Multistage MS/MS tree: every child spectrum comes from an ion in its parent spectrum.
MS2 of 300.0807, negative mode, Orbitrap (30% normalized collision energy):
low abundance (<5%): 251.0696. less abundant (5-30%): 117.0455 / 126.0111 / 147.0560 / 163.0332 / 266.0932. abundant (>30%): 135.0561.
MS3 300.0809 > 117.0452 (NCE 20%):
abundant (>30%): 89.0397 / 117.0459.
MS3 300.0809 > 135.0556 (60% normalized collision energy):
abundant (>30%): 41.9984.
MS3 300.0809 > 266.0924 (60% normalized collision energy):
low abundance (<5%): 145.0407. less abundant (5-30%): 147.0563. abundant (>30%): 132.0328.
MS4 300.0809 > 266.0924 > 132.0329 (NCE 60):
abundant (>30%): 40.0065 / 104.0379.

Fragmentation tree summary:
C15H14N3O2S- -(C8H9NO2S)-> C7H5N2-
C15H14N3O2S- -(C8H7NOS)-> C7H7N2O-
C15H14N3O2S- -(H2S)-> C15H12N3O2-
{"adduct": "[M-H]-", "formula": "C15H15N3O2S", "smiles": "COc1ccccc1NC(=S)NNC(=O)c1ccccc1"}
